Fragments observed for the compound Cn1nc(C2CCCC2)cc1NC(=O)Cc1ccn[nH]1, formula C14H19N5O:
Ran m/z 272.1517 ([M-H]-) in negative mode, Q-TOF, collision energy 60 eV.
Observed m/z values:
|m/z|relative abundance|Annotation|
|---|---|---|
|65.0140|7|C3HN2-|
|79.0299|7|C4H3N2-|
|81.0465|100|C4H5N2-|
|107.0243|4|C5H3N2O-|
|149.0964|33||
Ion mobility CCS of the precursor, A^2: 172.7
